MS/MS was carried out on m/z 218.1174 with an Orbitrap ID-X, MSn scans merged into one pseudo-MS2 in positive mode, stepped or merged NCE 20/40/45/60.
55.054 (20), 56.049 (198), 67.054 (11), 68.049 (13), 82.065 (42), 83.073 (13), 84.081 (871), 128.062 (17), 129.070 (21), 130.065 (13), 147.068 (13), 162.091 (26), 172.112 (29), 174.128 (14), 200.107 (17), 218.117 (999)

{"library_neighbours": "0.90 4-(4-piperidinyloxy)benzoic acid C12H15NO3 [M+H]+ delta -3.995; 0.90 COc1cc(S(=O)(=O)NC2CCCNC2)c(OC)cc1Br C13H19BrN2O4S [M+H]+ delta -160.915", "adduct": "[M+H]+", "formula": "C13H15NO2", "fragments": "84.081 C5H10N+, 82.065 C5H8N+, 56.049 C3H6N+", "class": "Organoheterocyclic compounds / Indolizidines", "smiles": "O=C1C=C2C=CC3CC2(O1)C1CCCCN31", "name": "Securinine"}
